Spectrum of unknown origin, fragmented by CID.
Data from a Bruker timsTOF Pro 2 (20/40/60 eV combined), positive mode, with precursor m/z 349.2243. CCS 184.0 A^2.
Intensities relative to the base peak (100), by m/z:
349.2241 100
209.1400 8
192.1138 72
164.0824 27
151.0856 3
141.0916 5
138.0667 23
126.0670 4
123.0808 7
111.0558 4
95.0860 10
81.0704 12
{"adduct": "[M+H]+", "neutral_mass": "348.2161", "precursor_ion": "C18H29N4O3+", "fragments": "192.1138 C10H14N3O+, 164.0824 C8H10N3O+, 138.0667 C6H8N3O+, 95.0860 C7H11+, 81.0704 C6H9+", "formula": "C18H28N4O3", "rdbe": "7", "groups": "amide, aniline nitrogen, piperidine", "name": "N-[1-(4-methyl-3-oxo-3,4-dihydropyrazin-2-yl)piperidin-3-yl]-3-(5-methyloxolan-2-yl)propanamide", "smiles": "CC1CCC(CCC(=O)NC2CCCN(c3nccn(C)c3=O)C2)O1"}
